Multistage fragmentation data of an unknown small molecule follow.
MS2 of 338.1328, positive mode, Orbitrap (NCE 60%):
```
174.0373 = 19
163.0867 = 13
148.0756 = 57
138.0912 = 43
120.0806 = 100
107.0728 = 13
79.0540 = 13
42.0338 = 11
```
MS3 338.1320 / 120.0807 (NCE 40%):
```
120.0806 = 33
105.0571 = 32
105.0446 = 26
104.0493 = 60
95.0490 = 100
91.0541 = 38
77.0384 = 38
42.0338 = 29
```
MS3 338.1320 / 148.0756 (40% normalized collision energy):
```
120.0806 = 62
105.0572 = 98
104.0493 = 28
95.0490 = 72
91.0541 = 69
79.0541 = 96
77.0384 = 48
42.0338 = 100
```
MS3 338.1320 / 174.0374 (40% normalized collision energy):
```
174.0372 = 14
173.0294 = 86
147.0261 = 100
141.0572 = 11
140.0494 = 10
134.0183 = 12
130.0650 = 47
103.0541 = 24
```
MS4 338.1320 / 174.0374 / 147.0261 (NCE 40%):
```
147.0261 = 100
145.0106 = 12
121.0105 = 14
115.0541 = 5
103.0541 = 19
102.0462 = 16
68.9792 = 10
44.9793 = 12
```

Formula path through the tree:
C19H20N3OS+, minus C11H10N2OS gives C8H10N+
C19H20N3OS+, minus C10H10N2S gives C9H10NO+
C19H20N3OS+, minus C9H12N2O gives C10H8NS+, minus CHN gives C9H7S+
{"adduct": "[M+H]+", "formula": "C19H19N3OS", "smiles": "CN(C)c1cccc(C(=O)NCc2cncc(-c3cccs3)c2)c1"}
